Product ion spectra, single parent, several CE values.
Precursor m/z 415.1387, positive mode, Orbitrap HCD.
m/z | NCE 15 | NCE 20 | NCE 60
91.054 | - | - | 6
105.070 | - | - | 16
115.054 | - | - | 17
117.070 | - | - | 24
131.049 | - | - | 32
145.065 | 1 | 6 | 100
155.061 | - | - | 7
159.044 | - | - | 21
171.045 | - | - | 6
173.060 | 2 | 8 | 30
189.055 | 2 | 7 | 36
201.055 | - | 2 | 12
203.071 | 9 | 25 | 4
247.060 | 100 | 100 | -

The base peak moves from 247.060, C13H11O5+, at the lowest energy to 145.065, C10H9O+, at the highest.
- How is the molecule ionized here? [M+H]+
- Fragment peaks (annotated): 247.060 C13H11O5+; 203.071 C12H11O3+; 201.055 C12H9O3+; 189.055 C11H9O3+; 173.060 C11H9O2+; 159.044 C10H7O2+; 145.065 C10H9O+; 131.049 C9H7O+
- Molecular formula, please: C22H22O8
- How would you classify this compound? Lignans, neolignans and related compounds / Lignan lactones
- Write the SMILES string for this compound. COc1cc(C2c3cc4c(c(O)c3CC3COC(=O)C32)OCO4)cc(OC)c1OC
- Compound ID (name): beta-Peltatin
- Has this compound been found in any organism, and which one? Podophyllum peltatum, Sinopodophyllum hexandrum and others
